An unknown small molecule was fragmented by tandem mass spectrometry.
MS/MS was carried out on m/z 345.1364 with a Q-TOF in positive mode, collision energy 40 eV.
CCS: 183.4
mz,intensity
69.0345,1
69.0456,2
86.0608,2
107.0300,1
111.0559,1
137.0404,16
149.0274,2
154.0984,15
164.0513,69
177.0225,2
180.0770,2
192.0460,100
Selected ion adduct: [M+H]+
Anyone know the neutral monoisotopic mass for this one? 344.1285
State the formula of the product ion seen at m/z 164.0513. C9H7FNO+
To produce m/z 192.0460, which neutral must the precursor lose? C7H11N3O
Give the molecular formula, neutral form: C17H17FN4O3
Rings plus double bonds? 11
Compound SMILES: COc1ccc(F)c2[nH]c(C(=O)NC3CC(O)C3n3cccn3)cc12
